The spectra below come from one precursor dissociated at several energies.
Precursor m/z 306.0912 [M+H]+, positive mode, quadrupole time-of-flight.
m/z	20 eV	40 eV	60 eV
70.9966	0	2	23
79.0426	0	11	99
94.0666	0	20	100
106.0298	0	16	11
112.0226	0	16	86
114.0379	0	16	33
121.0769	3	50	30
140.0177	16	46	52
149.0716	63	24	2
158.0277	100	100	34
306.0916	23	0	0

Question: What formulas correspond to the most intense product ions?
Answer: 158.0277 C6H8NO2S+; 149.0716 C8H9N2O+; 140.0177 C6H6NOS+; 121.0769 C7H9N2+; 114.0379 C5H8NS+; 112.0226 C5H6NS+; 106.0298 C6H4NO+; 79.0426 C5H5N+
Question: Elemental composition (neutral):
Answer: C14H15N3O3S
Question: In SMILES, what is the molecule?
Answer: Cc1nc(C)c(C(=O)OCCNC(=O)c2ccncc2)s1
